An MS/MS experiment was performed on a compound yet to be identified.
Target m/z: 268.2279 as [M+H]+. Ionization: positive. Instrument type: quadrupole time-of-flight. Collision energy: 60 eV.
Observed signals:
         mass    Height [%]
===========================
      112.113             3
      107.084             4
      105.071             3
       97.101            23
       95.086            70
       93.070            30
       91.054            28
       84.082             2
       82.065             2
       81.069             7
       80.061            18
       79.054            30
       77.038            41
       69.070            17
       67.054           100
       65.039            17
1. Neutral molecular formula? C16H29NO2
2. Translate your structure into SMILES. COCCC1(CNC(=O)C2CCCCCC2)CCC1
3. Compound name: N-{[1-(2-methoxyethyl)cyclobutyl]methyl}cycloheptanecarboxamide
